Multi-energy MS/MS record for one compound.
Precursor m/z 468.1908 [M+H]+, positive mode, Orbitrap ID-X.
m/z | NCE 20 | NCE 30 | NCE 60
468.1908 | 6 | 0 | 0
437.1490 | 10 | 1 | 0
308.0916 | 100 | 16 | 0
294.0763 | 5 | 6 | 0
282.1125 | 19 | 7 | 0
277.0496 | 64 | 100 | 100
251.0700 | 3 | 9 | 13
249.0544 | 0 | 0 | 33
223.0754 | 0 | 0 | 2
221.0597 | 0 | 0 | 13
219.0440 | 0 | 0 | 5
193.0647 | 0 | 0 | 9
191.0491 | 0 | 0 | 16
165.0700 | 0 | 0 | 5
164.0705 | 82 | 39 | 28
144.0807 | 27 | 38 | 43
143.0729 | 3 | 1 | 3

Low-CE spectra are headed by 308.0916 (C18H14NO4+); high-CE spectra are headed by 277.0496 (C17H9O4+).
{"fragments": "437.1490 C27H21N2O4+, 308.0916 C18H14NO4+, 282.1125 C17H16NO3+, 277.0496 C17H9O4+, 251.0700 C16H11O3+, 249.0544 C16H9O3+, 221.0597 C15H9O2+, 164.0705 C9H10NO2+", "formula": "C28H25N3O4", "smiles": "CN1C(=O)c2ccccc2C(C(=O)NCCc2c[nH]c3ccccc23)C1c1ccc2c(c1)OCO2"}
